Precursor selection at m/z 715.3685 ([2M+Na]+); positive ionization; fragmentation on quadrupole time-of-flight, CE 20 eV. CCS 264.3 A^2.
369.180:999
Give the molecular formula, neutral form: C19H26N2O4
Which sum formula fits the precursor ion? C38H52N4NaO8+
